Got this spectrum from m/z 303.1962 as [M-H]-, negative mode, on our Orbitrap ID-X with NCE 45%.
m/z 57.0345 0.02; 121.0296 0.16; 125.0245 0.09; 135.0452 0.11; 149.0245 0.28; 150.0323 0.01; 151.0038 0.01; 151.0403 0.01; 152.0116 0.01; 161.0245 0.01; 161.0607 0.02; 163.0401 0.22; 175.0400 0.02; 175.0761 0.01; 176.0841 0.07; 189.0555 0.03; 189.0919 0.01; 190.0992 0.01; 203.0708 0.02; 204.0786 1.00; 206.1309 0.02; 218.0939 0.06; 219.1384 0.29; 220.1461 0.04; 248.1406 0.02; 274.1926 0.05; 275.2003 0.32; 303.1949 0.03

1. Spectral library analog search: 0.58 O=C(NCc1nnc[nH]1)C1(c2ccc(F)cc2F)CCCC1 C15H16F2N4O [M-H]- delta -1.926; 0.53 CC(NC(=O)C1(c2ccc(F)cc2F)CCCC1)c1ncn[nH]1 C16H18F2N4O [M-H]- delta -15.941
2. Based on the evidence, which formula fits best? C19H28O3
3. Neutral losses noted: CO (carbon monoxide) to 275.2003
4. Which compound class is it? Prenol lipids / Quinone and hydroquinone lipids
5. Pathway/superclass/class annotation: Polyketides / Aromatic polyketides
6. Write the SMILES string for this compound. CCCCCCCc1c(O)cc(CC=C(C)C)c(O)c1C=O
7. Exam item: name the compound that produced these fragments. Flavoglaucin
